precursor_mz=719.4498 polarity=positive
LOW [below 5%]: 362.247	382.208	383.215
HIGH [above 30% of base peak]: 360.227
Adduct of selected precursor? [2M+H]+. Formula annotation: C20H29N3O3. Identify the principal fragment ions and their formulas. 360.227 C20H30N3O3+. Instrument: Bruker timsTOF Pro 2. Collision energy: 20 eV. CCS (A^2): 274.8.
